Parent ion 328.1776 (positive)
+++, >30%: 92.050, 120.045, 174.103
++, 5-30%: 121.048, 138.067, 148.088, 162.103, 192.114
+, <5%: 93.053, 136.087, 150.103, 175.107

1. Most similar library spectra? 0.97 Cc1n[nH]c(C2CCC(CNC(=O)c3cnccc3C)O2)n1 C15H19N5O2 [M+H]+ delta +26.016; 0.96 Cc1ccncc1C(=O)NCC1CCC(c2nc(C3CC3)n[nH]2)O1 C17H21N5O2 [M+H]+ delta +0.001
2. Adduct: [M+H]+
3. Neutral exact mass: 327.1695
4. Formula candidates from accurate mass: C11H27Cl2N7 (-0.5 ppm), C17H21N5O2 (+2.4 ppm), C10H26FN7S2 (+8.6 ppm); 31 CHNOPSFCl formulas within 10 ppm
5. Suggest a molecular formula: C17H21N5O2
6. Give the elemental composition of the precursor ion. C17H22N5O2+
7. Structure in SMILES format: [nH]1nc(C2CC2)nc1C1CCC(CNC(=O)c2cccnc2C)O1
8. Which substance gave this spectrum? N-{[(2R,5S)-5-(3-cyclopropyl-1H-1,2,4-triazol-5-yl)oxolan-2-yl]methyl}-2-methylpyridine-3-carboxamide
9. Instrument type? Bruker timsTOF Pro 2
10. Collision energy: 40 eV
11. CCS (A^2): 178.5
